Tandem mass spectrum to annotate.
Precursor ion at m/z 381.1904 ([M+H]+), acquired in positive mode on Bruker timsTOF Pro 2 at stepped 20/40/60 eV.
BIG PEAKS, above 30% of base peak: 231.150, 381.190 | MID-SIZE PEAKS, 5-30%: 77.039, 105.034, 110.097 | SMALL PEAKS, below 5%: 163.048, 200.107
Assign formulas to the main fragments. 231.150 C14H19N2O+, 110.097 C7H12N+, 105.034 C7H5O+, 77.039 C6H5+. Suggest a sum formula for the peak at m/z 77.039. C6H5+. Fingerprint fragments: 105.034 = benzoyl; 77.039 = phenyl. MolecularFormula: C19H23F3N4O. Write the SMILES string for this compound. O=C(NCC1CCCN(Cc2nccn2CC(F)(F)F)C1)c1ccccc1.
